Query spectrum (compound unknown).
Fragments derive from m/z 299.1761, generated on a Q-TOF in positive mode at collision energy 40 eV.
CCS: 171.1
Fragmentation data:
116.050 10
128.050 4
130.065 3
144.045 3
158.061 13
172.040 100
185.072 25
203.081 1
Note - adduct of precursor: [M+H]+
Which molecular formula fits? C18H22N2O2
Structural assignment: CN(C(=O)c1cc2ccccc2[nH]c1=O)C1CCCCCC1
